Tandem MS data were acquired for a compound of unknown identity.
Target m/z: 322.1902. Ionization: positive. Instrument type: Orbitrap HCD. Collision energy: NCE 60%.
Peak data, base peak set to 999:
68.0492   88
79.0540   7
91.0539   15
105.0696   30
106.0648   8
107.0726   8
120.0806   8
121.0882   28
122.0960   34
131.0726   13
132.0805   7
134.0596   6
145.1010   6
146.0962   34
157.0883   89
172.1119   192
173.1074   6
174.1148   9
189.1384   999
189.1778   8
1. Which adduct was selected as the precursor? [M+H]+
2. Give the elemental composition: C20H23N3O
3. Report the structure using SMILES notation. Cc1ccc(N(C(=O)Nc2ccccc2C)C2=NCCC2)cc1C
